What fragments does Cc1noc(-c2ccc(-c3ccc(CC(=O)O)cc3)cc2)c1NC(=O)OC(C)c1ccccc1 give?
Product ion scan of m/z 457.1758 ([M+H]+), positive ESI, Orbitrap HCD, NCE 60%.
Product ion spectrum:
+++ (> 30 %):
105.0699 [C8H9+]
++ (5–30 %):
79.0542 [C6H7+], 103.0542 [C8H7+], 165.0700 [C13H9+], 219.1045 [C16H13N+], 239.0705, 264.1019 [C17H14NO2+], 266.1052 [C16H14N2O2+]
